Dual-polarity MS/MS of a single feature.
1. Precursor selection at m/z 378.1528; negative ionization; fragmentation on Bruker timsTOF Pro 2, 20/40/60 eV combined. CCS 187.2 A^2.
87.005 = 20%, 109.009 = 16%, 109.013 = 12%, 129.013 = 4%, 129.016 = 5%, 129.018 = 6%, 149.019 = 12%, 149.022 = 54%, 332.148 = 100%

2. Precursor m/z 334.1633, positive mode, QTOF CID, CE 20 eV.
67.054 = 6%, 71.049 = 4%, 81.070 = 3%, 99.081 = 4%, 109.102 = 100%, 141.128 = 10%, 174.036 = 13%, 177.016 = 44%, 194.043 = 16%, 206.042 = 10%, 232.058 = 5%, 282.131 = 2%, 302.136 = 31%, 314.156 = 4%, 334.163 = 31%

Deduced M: 333.1546 from 378.1528 as [M+HCOO]-, 333.1560 from 334.1633 as [M+H]+.
Question: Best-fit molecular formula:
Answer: C16H22F3NO3
Question: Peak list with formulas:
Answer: from the [M+H]+ precursor, 302.136 C15H19F3NO2+; 194.043 C7H7F3NO2+; 177.016 C7H4F3O2+; 174.036 C7H6F2NO2+; 109.102 C8H13+
Question: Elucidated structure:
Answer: CCC1(CC)C(NC(=O)c2cc(C)oc2C(F)(F)F)CC1OC
